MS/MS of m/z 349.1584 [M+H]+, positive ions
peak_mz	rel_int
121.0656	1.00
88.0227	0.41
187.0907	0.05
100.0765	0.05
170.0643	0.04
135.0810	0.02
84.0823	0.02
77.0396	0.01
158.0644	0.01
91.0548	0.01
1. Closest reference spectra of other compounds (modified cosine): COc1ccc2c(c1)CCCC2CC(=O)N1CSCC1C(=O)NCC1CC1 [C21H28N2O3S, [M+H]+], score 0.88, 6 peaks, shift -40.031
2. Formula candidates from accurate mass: C18H24N2O3S (+1.0 ppm), C13H27F3N2OS2 (-1.6 ppm), C19H17FN6 (+3.6 ppm), C12H27Cl2FN4O2 (+4.6 ppm), C18H24F4S (-6.8 ppm); 67 CHNOPSFCl formulas within 10 ppm
3. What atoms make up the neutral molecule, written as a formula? C18H24N2O3S
4. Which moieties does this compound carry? amide, methoxy, thioether, benzene ring
5. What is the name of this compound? N-(cyclopropylmethyl)-3-[3-(4-methoxyphenyl)propanoyl]-1,3-thiazolidine-4-carboxamide
6. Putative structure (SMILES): COc1ccc(CCC(=O)N2CSCC2C(=O)NCC2CC2)cc1
7. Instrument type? Bruker timsTOF Pro 2
8. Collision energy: 40 eV
9. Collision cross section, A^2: 178.7
